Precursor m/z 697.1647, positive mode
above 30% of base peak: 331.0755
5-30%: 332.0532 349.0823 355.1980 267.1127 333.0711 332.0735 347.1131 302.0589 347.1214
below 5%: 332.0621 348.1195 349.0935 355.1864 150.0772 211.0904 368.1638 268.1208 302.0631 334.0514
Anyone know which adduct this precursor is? [2M+H]+. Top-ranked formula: C16H16N2O5S. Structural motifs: carboxylic acid; amide; aniline nitrogen; sulfonamide; benzene ring. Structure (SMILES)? Cc1cc(C(=O)O)ccc1S(=O)(=O)N(C)c1ccc(C(N)=O)cc1. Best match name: 4-[(4-carbamoylphenyl)(methyl)sulfamoyl]-3-methylbenzoic acid. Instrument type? Bruker timsTOF Pro 2. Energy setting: 40 eV. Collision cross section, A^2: 249.7.
